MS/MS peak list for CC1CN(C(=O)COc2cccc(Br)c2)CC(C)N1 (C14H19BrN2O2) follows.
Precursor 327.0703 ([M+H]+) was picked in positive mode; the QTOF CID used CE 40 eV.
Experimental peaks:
70.0655[9] [C4H8N+] 78.0468[19] [C6H6+] 82.0656[19] [C5H8N+] 84.0445[18] [C4H6NO+] 84.0815[20] [C5H10N+] 97.0892[13] [C6H11N+] 98.0612[32] [C5H8NO+] 98.0965[9] [C6H12N+] 99.0684[81] [C5H9NO+] 112.1008[14] [C6H12N2+] 115.1228[10] [C6H15N2+] 133.0532[10] [C8H7NO+] 154.9495[62] [C6H4Br+] 156.9655[28] [C6H6Br+] 184.9599[100] [C7H6BrO+] 270.0127[42] [C11H13BrNO2+]
CCS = 167.0
